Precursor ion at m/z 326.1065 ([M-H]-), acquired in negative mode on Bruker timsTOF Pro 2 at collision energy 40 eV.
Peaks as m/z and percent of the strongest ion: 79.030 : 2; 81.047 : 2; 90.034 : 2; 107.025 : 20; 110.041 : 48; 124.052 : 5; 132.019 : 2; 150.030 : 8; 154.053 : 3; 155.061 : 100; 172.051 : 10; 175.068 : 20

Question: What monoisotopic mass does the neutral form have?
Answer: 327.1132
Question: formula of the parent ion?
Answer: C16H13FN5O2-
Question: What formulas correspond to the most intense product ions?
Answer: 175.068 C10H8FN2-, 172.051 C9H6N3O-, 155.061 C10H7N2-, 150.030 C6H4N3O2-, 107.025 C5H3N2O-
Question: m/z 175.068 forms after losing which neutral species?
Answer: C6H5N3O2
Question: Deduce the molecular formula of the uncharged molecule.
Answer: C16H14FN5O2
Question: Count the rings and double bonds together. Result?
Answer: 12
Question: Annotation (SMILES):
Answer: c1c(NC(=O)c2cnn(-c3ccccc3F)c2C)c[nH]c1C(N)=O
